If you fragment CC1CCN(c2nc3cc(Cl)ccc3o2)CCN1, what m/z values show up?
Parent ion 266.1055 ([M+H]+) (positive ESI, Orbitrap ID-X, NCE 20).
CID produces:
mz, int
266.1054, 1.000
224.0585, 0.086
113.1071, 0.045
223.0634, 0.029
169.0163, 0.022
72.0806, 0.021
